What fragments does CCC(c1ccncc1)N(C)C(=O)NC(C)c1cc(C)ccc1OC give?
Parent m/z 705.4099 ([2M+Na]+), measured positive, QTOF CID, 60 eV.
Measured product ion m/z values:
149.0957   15 "C10H13O+"
149.1073   7 "C9H13N2+"
194.1302   10 "C10H16N3O+"
316.0850   43
364.2006   100 "C20H27N3NaO2+"
CCS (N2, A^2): 257.8
